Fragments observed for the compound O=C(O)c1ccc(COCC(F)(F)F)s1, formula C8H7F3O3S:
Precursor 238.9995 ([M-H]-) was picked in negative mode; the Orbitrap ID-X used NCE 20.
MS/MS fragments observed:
m/z (Th) | Height | ion
68.995 | 9 | CF3-
97.011 | 14 | C5H5S-
99.006 | 27 | C2H2F3O-
195.009 | 100 | C7H6F3OS-
238.999 | 6 | C8H6F3O3S-
